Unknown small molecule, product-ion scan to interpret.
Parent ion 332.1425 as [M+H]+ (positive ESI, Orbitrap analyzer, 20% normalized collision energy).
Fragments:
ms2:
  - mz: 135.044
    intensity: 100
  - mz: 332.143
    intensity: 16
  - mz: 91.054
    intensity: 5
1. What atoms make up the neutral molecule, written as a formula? C17H21N3O2S
2. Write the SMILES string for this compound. CCc1nnc(C2CCN(C(=O)c3ccccc3OC)CC2)s1
